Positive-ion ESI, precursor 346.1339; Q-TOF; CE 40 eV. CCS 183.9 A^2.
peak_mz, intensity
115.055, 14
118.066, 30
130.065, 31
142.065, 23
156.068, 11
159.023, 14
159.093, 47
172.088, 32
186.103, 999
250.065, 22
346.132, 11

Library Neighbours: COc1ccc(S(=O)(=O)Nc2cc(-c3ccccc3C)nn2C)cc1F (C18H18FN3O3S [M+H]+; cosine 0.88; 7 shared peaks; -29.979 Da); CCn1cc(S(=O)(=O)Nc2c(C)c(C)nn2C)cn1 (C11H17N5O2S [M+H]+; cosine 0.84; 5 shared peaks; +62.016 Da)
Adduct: [M+H]+
Candidate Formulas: C16H19N5O2S (+2.0 ppm), C10H19ClF3N7O (-7.4 ppm), C13H23N5O2S2 (-7.8 ppm); 67 CHNOPSFCl formulas within 10 ppm
Formula: C16H19N5O2S
Fragments: 186.103 C11H12N3+, 172.088 C10H10N3+, 159.093 C10H11N2+
Smiles: CCn1cc(S(=O)(=O)Nc2cc(-c3ccccc3C)nn2C)cn1
